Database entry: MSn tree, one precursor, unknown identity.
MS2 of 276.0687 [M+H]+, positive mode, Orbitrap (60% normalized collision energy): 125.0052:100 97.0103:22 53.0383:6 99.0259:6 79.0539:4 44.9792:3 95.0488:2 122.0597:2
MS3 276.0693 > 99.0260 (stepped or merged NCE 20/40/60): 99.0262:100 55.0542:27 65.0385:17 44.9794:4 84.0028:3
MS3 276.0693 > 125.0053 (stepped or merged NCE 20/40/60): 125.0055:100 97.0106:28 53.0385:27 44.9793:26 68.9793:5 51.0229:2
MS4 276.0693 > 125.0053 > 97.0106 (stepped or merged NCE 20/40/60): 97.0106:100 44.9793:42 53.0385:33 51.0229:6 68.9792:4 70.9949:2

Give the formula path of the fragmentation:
C14H14NO3S+ -(C9H7NO3)-> C5H7S+
C14H14NO3S+ -(C8H9NO2)-> C6H5OS+ -(CO)-> C5H5S+
Formula: C14H13NO3S
Smiles: Cc1cc(NC(=O)c2cscc2C)ccc1C(=O)O
